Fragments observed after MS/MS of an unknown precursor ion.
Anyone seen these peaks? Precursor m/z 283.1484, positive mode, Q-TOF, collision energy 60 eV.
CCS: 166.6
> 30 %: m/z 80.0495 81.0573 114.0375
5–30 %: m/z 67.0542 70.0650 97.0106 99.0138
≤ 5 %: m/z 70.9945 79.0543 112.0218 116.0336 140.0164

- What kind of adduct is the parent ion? [M+H]+
- What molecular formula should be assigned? C14H22N2O2S
- Proposed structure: Cc1cscc1NC(=O)NCCCC1CCCCO1
